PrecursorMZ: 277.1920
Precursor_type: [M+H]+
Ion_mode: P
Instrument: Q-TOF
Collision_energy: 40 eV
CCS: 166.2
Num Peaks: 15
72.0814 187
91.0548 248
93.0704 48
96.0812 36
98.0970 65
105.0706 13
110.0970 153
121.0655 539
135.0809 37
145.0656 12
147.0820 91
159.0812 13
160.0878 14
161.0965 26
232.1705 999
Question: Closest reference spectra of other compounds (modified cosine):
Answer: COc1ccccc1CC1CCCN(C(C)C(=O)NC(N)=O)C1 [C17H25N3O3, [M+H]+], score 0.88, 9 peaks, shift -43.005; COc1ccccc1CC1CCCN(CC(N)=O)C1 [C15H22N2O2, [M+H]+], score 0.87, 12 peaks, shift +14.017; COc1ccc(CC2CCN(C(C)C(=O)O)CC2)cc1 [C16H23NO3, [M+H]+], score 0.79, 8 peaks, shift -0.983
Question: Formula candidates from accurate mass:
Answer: C15H29ClO2 (-3.2 ppm), C16H24N2O2 (+3.4 ppm), C11H25ClN6 (+6.5 ppm); 9 CHNOPSFCl formulas within 10 ppm
Question: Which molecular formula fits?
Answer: C16H24N2O2
Question: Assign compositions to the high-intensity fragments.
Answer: 232.1705 C15H22NO+, 147.0820 C10H11O+, 121.0655 C8H9O+, 110.0970 C7H12N+, 98.0970 C6H12N+, 93.0704 C7H9+, 91.0548 C7H7+, 72.0814 C4H10N+
Question: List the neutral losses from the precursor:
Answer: CH3NO (formamide (or NH3 + CO)) to 232.1705
Question: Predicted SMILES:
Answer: COc1ccccc1CC1CCCN(C(C)C(N)=O)C1
